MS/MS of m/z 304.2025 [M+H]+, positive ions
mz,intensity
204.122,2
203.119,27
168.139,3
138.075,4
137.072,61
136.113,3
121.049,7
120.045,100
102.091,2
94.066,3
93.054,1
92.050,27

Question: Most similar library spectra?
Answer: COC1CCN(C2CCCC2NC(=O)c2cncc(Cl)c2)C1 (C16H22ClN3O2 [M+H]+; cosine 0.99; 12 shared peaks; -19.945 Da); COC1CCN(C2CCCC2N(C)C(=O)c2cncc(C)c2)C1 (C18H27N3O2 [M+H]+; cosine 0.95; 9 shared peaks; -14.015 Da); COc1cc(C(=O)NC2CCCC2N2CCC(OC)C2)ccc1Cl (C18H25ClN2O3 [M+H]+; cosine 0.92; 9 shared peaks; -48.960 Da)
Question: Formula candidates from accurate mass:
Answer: C17H25N3O2 (+1.8 ppm), C15H30NO3P (-3.7 ppm), C14H29N3O2S (-9.3 ppm); 10 CHNOPSFCl formulas within 10 ppm
Question: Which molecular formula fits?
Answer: C17H25N3O2
Question: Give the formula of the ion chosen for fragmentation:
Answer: C17H26N3O2+
Question: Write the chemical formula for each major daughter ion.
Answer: 203.119 C12H15N2O+; 137.072 C7H9N2O+; 120.045 C7H6NO+
Question: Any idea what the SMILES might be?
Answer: COC1CCN(C2CCCC2NC(=O)c2cnccc2C)C1
Question: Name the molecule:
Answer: N-[(1R,2S)-2-(3-methoxypyrrolidin-1-yl)cyclopentyl]-4-methylpyridine-3-carboxamide
Question: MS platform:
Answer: Bruker timsTOF Pro 2
Question: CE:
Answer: 40 eV
Question: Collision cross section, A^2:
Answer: 174.5
